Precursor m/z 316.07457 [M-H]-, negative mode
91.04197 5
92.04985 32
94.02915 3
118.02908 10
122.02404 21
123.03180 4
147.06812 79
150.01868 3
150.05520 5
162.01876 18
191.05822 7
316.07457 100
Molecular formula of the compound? C17H16ClNO3. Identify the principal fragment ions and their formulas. 191.05822 C10H9NO3-; 162.01876 C8H4NO3-; 147.06812 C9H9NO-; 118.02908 C7H4NO-; 92.04985 C6H6N-. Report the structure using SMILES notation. C(=O)(OCc1ccccc1Cl)c1ccc(NC(=O)CC)cc1. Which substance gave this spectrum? 2-chlorobenzyl 4-(propionylamino)benzoate. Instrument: Orbitrap ID-X. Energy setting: merged NCE 20/45/60.
